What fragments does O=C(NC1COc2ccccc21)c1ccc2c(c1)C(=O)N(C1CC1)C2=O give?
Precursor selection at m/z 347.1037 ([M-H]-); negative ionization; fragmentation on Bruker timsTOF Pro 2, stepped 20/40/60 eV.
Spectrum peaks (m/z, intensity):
m/z: 347.104 | I: 100 "C20H15N2O4-"
m/z: 186.056 | I: 35 "C11H8NO2-"
m/z: 228.067 | I: 29 "C13H10NO3-"
m/z: 118.030 | I: 28 "C7H4NO-"
m/z: 332.080 | I: 15 "C19H12N2O4-"
m/z: 304.098 | I: 11 "C19H14NO3-"
m/z: 200.072 | I: 9 "C12H10NO2-"
m/z: 93.034 | I: 9 "C6H5O-"
m/z: 117.035 | I: 8 "C8H5O-"
m/z: 253.062 | I: 6 "C14H9N2O3-"
m/z: 241.062 | I: 3 "C13H9N2O3-"
m/z: 145.016 | I: 3 "C8H3NO2-"
m/z: 160.040 | I: 3 "C9H6NO2-"
